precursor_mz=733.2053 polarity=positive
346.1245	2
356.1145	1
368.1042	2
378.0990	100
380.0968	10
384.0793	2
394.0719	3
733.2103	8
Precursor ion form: [2M+Na]+. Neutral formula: C16H21NO6S. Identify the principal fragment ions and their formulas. 378.0990 C16H21NNaO6S+. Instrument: Bruker timsTOF Pro 2. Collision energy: 20 eV. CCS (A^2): 258.2.
